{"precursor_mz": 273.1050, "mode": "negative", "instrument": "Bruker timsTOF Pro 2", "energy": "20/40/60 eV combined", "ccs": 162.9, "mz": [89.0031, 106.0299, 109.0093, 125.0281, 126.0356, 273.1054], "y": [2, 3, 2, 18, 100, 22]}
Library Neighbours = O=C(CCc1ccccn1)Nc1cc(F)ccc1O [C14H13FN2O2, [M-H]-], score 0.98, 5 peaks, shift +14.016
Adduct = [M-H]-
Formula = C15H15FN2O2
Smiles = c1cc(O)c(NC(=O)CCCc2ccccn2)cc1F
